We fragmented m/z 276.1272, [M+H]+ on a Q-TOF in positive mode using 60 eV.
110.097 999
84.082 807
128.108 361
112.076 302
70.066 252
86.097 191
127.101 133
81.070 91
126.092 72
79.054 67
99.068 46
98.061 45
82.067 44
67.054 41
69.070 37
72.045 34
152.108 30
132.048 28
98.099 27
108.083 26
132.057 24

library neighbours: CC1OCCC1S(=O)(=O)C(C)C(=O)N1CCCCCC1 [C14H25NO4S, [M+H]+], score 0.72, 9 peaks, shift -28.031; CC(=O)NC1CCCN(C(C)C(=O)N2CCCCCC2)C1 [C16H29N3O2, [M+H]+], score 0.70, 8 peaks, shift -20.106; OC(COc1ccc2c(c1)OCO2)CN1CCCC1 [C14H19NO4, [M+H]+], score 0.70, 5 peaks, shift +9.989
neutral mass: 275.1191
formula: C12H21NO4S
fragments: 128.108 C7H14NO+; 127.101 C7H13NO+; 126.092 C7H12NO+; 112.076 C6H10NO+; 110.097 C7H12N+; 86.097 C5H12N+; 84.082 C5H10N+; 70.066 C4H8N+
diagnostic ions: 84.082 = tetrahydropyridinium (piperidine type)
smiles: C(C(=O)N1CCCCC1)S(=O)(=O)C1CCOCC1
